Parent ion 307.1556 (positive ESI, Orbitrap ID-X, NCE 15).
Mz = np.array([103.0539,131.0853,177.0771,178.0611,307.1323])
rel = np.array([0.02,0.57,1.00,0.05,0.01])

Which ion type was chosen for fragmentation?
[M+H]+
Exact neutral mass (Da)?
306.1481
Give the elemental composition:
C18H18N4O
Translate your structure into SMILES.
Cn1cnc2c(C(=O)NC3(c4ccccc4)CCC3)ccnc21
